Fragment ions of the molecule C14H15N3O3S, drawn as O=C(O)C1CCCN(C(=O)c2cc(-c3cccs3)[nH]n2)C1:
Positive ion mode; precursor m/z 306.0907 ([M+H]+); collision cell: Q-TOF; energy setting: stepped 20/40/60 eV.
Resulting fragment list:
abundant [>30%]: m/z 177.0126
less abundant [5-30%]: m/z 97.0115 / 121.0114 / 122.0071 / 288.0807 / 306.0912
low abundance [<5%]: m/z 77.0397 / 112.0768 / 130.0873 / 260.0862
